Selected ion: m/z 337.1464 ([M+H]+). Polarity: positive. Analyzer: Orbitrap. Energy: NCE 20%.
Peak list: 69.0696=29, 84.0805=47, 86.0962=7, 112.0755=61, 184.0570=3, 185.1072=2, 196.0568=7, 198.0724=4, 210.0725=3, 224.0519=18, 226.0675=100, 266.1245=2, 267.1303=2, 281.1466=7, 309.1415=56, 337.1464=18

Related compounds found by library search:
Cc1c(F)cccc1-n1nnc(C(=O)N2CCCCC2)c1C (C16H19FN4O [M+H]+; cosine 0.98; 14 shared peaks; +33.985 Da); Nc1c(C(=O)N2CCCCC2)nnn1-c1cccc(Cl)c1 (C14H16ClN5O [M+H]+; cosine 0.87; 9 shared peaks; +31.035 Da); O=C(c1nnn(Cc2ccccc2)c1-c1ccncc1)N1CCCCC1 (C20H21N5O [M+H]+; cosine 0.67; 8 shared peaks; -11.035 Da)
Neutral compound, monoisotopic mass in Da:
336.1398
Molecular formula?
C16H18F2N4O2
MS2 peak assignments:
112.0755 C6H10NO+; 84.0805 C5H10N+; 69.0696 C5H9+
What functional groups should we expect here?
amide, benzene ring, piperidine
What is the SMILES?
Cc1c(C(=O)N2CCCCC2)nnn1-c1ccc(OC(F)F)cc1
